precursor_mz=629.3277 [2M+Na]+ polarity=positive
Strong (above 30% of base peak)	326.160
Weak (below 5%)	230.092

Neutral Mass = 303.1695
Formula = C15H21N5O2
Rdbe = 8
Smiles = CCn1ccnc1C1OCCCC1C(=O)Nc1ccn(C)n1
Instrument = Bruker timsTOF Pro 2
Collision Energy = stepped 20/40/60 eV
Ccs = 246.7
